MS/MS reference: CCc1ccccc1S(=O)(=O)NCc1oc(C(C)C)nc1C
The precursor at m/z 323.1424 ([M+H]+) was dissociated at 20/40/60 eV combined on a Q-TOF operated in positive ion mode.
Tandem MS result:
large (above 30% of base peak)	323.143
medium (5-30%)	83.060; 105.070; 126.092; 138.092; 153.103
small (below 5%)	111.056; 135.026
Collision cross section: 176.5
